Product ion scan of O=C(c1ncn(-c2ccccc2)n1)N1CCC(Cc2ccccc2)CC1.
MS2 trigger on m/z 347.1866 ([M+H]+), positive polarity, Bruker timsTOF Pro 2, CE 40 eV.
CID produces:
**strong (above 30% of base peak)** 172.0516 [C9H6N3O+]
**medium (5-30%)** 91.0550 [C7H7+] / 190.0624 / 347.1876 [C21H23N4O+]
**weak (below 5%)** 117.0709 [C9H9+] / 174.1287 [C12H16N+]
CCS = 190.0
